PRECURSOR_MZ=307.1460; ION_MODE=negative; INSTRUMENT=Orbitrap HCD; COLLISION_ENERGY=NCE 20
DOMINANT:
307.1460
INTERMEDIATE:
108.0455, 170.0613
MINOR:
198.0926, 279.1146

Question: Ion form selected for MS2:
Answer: [M-H]-
Question: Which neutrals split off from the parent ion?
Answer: C2H4 (ethylene) to 279.1146
Question: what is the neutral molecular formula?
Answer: C19H20N2O2
Question: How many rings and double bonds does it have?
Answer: 11
Question: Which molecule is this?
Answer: N-(2-ETHOXYPHENYL)-3-(1H-INDOL-4-YL)PROPANAMIDE
Question: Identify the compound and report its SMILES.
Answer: CCOc1ccccc1NC(=O)CCc1cccc2[nH]ccc12
